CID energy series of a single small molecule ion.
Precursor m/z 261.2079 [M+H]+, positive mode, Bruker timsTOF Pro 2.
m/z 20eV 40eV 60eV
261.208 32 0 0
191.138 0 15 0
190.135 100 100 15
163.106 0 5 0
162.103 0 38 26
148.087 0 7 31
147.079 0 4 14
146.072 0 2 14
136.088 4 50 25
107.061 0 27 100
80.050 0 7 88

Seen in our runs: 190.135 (C11H16N3+) tops the low-energy scan, 107.061 (C6H7N2+) tops the high-energy scan.
1. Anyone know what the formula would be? C15H24N4
2. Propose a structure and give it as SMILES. Cc1cnc(C)c(N2CCCC(N3CCCC3)C2)n1
